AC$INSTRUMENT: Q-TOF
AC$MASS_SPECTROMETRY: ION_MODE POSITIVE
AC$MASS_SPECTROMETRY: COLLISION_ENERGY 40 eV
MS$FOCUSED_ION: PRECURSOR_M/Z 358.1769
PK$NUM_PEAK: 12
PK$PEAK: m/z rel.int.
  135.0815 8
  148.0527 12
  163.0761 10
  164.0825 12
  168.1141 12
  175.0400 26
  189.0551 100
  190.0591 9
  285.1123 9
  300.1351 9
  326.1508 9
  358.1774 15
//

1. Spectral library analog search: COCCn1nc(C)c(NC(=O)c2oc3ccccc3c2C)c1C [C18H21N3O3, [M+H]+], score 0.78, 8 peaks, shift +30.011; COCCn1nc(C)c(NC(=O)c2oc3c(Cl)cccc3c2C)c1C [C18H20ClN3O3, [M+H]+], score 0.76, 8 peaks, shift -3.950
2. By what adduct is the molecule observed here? [M+H]+
3. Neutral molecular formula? C19H23N3O4
4. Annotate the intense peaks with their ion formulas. 326.1508 C18H20N3O3+, 300.1351 C16H18N3O3+, 189.0551 C11H9O3+, 175.0400 C10H7O3+, 168.1141 C8H14N3O+, 164.0825 C8H10N3O+, 163.0761 C10H11O2+, 148.0527 C7H6N3O+
5. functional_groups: amide, methoxy, benzene ring, furan, pyrazole
6. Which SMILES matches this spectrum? N(C(=O)c1oc2c(OC)cccc2c1C)c1c(C)nn(CCOC)c1C
7. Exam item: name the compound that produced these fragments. 7-methoxy-N-[1-(2-methoxyethyl)-3,5-dimethyl-1H-pyrazol-4-yl]-3-methyl-1-benzofuran-2-carboxamide
